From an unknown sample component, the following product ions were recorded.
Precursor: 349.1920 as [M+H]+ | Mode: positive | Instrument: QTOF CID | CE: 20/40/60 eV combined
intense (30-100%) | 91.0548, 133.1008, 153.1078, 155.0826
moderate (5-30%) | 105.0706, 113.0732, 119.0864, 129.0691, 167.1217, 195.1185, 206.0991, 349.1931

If [M+H]+ is correct, the neutral compound is 349.1920 - 1.0073 = 348.1847 Da.
Of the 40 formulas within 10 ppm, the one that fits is C19H25FN2O3 (-0.6 ppm, RDBE 8).
Top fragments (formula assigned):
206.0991 C12H13FNO+, loss of C7H13NO2
195.1185 C12H16FO+, loss of C7H10N2O2
153.1078 C10H14F+, loss of C9H12N2O3
133.1008 C10H13+, loss of C9H13FN2O3
91.0548 C7H7+, loss of C12H19FN2O3
The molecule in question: N-cyclopropyl-N-(2,5-dioxopyrrolidin-3-yl)-2-(3-fluoroadamantan-1-yl)acetamide (C19H25FN2O3), SMILES O=C1CC(N(C(=O)CC23CC4CC(CC(F)(C4)C2)C3)C2CC2)C(=O)N1.
